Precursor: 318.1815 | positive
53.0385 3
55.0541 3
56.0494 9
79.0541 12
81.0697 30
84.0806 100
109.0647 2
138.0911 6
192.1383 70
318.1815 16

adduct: [M+H]+
candidate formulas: C9H25ClFN7O2 (0.0 ppm), C17H23N3O3 (+0.9 ppm), C15H25F2N3S (+1.6 ppm), C12H24ClN7O (+3.6 ppm); 14 CHNOPSFCl formulas within 5 ppm
formula: C17H23N3O3
fragments: 192.1383 C12H18NO+, 138.0911 C8H12NO+, 84.0806 C5H10N+, 81.0697 C6H9+, 79.0541 C6H7+, 56.0494 C3H6N+, 55.0541 C4H7+
smiles: C1C=CCCC1C(=O)N1CCCC(Oc2cncc(OC)n2)C1
instrument: Orbitrap ID-X, MSn scans merged into one pseudo-MS2
collision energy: merged NCE 15/20/30/40/60
